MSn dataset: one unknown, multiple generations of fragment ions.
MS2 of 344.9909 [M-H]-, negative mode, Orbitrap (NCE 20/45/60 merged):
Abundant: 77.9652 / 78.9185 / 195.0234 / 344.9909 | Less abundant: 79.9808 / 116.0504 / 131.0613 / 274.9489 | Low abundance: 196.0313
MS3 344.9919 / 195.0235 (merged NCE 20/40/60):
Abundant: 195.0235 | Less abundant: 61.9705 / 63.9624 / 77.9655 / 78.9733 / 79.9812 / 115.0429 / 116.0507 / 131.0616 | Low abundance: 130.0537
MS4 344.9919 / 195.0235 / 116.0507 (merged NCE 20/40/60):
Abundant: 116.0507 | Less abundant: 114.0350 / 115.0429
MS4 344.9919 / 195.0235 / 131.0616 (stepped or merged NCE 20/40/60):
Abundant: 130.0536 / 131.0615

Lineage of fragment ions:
C12H14BrN2O3S-, minus C4H7BrO gives C8H7N2O2S-
FORMULA: C12H15BrN2O3S
SMILES: CC(C)C(=O)N1CCc2cc(Br)c(S(N)(=O)=O)cc21
